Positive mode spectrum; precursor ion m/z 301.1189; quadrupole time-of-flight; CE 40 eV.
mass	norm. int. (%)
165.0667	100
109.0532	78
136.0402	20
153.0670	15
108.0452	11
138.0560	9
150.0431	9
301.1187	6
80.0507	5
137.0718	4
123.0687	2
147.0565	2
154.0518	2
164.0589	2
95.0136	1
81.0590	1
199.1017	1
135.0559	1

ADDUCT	[M+H]+
PRECURSOR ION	C16H17N2O4+
FRAGMENTS	165.0667 C8H9N2O2+, 153.0670 C7H9N2O2+, 150.0431 C7H6N2O2+, 138.0560 C7H8NO2+, 136.0402 C7H6NO2+, 109.0532 C6H7NO+, 108.0452 C6H6NO+, 80.0507 C5H6N+
FORMULA	C16H16N2O4
GROUPS	carboxylic acid, amide, benzene ring, pyridine
SMILES	Cn1cc(C(=O)NCC(C(=O)O)c2ccccc2)ccc1=O
